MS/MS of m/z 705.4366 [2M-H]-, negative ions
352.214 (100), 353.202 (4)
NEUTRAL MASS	353.2216
FORMULA	C20H27N5O
INSTRUMENT	Bruker timsTOF Pro 2
COLLISION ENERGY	40 eV
CCS	277.2
